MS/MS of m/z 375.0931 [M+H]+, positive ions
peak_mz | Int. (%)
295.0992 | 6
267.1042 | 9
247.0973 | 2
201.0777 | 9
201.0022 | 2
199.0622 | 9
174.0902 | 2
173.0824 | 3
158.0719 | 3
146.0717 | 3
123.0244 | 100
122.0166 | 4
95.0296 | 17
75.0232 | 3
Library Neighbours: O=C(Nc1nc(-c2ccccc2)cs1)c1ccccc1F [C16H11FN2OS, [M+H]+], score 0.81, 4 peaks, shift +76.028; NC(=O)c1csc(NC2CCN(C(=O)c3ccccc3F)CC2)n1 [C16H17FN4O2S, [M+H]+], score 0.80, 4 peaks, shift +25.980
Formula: C17H15FN4O3S
Smiles: Cn1cnnc1-c1cccc(NC(=O)c2cc(S(C)(=O)=O)ccc2F)c1
Instrument: Bruker timsTOF Pro 2
Collision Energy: 60 eV
Ccs: 187.8
